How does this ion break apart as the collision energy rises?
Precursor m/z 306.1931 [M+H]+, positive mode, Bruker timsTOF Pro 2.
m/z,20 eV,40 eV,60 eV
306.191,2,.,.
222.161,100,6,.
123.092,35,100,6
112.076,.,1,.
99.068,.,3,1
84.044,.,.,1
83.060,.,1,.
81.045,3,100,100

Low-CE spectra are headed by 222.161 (C12H20N3O+); high-CE spectra are headed by 81.045 (C4H5N2+).
Peak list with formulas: 222.161 C12H20N3O+, 123.092 C7H11N2+, 81.045 C4H5N2+. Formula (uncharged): C15H23N5O2. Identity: (2R,3S)-2-methyl-3-(3-methyl-1,2,4-oxadiazol-5-yl)-4-{[1-(propan-2-yl)-1H-pyrazol-3-yl]methyl}morpholine. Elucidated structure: Cc1noc(C2C(C)OCCN2Cc2ccn(C(C)C)n2)n1.
